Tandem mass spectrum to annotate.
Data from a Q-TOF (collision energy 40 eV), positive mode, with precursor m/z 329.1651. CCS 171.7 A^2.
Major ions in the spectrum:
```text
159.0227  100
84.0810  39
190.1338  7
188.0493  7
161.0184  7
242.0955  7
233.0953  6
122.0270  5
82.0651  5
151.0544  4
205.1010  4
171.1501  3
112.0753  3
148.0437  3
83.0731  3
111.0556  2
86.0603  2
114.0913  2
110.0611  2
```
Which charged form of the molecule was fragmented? [M+H]+
Elemental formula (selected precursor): C14H25N4O3S+
Which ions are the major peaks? 242.0955 C10H16N3O2S+; 233.0953 C9H17N2O3S+; 122.0270 C3H8NO2S+; 84.0810 C5H10N+; 82.0651 C5H8N+
If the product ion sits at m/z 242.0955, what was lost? C4H9NO
Structurally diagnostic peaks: 84.0810 = tetrahydropyridinium (piperidine type)
Candidate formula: C14H24N4O3S
Sum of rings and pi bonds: 5
Output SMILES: CCN(C)C(=O)C1CCCN(S(=O)(=O)c2c(C)n[nH]c2C)C1
Common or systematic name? 1-[(3,5-dimethyl-1H-pyrazol-4-yl)sulfonyl]-N-ethyl-N-methylpiperidine-3-carboxamide
